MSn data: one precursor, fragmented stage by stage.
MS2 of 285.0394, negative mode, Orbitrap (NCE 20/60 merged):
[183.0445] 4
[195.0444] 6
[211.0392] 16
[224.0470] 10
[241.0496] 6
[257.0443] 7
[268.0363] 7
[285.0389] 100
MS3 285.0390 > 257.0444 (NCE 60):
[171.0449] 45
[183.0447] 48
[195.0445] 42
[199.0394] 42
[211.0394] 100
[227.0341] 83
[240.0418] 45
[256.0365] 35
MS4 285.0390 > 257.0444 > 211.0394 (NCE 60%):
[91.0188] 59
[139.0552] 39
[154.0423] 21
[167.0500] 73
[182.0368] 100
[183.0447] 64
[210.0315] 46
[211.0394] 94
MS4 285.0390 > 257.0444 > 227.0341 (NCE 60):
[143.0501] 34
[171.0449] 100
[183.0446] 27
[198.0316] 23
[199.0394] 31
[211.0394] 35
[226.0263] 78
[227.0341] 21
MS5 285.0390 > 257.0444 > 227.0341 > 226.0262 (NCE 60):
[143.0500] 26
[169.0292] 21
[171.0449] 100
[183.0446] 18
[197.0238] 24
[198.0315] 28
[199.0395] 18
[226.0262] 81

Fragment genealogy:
C15H9O6- -(CO)-> C14H9O5- -(CH2O2)-> C13H7O3-
C15H9O6- -(CO)-> C14H9O5- -(CH2O)-> C13H7O4- -(H)-> C13H6O4-
Question: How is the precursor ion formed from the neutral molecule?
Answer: [M-H]-
Question: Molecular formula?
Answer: C15H10O6
Question: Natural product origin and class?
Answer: Polyketides > Polycyclic aromatic polyketides
Question: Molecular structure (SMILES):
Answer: O=C1c2cc(O)cc(O)c2C(=O)c2c(O)cc(CO)cc21
Question: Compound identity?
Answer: Citreorosein
Question: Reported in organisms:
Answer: Hamigera avellanea, Rumex nepalensis, Rumex cristatus, Rumex acetosella, among others
